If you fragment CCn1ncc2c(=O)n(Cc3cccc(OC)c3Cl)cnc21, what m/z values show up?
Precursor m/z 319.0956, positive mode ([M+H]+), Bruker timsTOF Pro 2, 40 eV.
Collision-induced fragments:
89.0385:3[C7H5+] 91.0546:8[C7H7+] 105.0337:22[C7H5O+] 122.0712:3 125.0157:21[C7H6Cl+] 155.0263:100[C8H8ClO+] 291.0655:3[C13H12ClN4O2+]
